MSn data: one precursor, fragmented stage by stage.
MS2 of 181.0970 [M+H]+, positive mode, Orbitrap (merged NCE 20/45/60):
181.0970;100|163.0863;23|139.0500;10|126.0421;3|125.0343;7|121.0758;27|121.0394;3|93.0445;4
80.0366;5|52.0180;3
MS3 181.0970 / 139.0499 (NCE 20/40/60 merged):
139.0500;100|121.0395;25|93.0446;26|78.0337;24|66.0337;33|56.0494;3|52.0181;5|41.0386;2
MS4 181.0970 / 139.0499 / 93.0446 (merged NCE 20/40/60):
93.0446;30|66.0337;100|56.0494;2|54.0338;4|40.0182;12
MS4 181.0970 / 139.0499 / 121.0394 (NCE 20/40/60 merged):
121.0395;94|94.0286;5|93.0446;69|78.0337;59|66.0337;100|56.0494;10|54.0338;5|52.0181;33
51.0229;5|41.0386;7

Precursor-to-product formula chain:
C9H13N2O2+, minus C3H6 gives C6H7N2O2+, minus CH2O2 gives C5H5N2+
C9H13N2O2+, minus C3H6 gives C6H7N2O2+, minus H2O gives C6H5N2O+
- What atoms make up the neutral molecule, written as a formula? C9H12N2O2
- Best-matching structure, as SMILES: C1CCc2ncc(C(=O)O)n2C1C
